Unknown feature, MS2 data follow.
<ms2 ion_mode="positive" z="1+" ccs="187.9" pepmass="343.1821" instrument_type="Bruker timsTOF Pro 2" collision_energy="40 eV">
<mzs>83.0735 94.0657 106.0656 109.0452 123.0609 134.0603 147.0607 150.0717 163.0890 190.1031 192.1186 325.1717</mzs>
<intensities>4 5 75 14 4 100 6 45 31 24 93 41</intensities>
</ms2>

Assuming [M+H]+, subtracting the adduct gives 343.1821 - 1.0073 = 342.1748 Da for the neutral.
At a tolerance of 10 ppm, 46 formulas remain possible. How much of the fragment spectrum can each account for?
C13H23FN8S -0.6 ppm, 66%
C20H23FN2O2 +1.4 ppm, 91%
C17H24F2N2O3 -2.0 ppm, 82%
C13H20F2N8O +5.9 ppm, 82%
C17H27FN2O2S -8.5 ppm, 82%
Fragments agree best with C20H23FN2O2, which has 10 rings plus double bonds and a +1.4 ppm error.
Formulas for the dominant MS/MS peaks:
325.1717 C20H22FN2O+, loss of water (H2O)
192.1186 C12H15FN+, loss of C8H9NO2
190.1031 C12H13FN+, loss of C8H11NO2
150.0717 C9H9FN+, loss of C11H15NO2
147.0607 C10H8F+, loss of C10H16N2O2
134.0603 C8H8NO+, loss of C12H16FNO
123.0609 C8H8F+, loss of C12H16N2O2
109.0452 C7H6F+, loss of C13H18N2O2; fluorobenzyl
106.0656 C7H8N+, loss of C13H16FNO2
Here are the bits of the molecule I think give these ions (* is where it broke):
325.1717 *C1(Cc2ccccc2F)CCN(C(=O)CCc2cccnc2)CC1
192.1186 *N1CCC(*)(Cc2ccccc2F)CC1
190.1031 *N1CCC(*)(Cc2ccccc2F)CC1
134.0603 *C(=O)CCc1cccnc1
Taken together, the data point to C1(O)(Cc2ccccc2F)CCN(C(=O)CCc2cccnc2)CC1 (C20H23FN2O2).
